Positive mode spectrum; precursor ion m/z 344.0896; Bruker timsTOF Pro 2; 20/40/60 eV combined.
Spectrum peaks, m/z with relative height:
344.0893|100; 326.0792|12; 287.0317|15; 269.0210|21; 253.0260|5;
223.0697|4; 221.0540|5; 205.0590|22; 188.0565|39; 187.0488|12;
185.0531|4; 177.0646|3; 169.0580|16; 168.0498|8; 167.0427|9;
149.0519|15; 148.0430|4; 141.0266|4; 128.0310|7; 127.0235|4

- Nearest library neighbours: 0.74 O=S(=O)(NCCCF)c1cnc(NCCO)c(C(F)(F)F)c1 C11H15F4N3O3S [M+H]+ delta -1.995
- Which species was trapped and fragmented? [M+H]+
- Elemental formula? C11H16F3N3O4S
- What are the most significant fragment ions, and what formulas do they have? 269.0210 C8H8F3N2O3S+, 205.0590 C8H8F3N2O+, 187.0488 C8H6F3N2+
- Compute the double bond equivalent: 4
- 2D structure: CN(CCO)S(=O)(=O)c1cnc(NCCO)c(C(F)(F)F)c1
